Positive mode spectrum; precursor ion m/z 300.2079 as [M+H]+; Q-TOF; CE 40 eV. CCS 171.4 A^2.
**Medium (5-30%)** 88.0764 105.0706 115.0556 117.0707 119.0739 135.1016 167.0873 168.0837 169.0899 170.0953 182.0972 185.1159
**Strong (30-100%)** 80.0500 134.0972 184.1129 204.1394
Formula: C18H25N3O
Smiles: Cc1cccc(C(CNCc2cc[nH]c2)N2CCOCC2)c1
Name: [2-(3-methylphenyl)-2-(morpholin-4-yl)ethyl][(1H-pyrrol-3-yl)methyl]amine
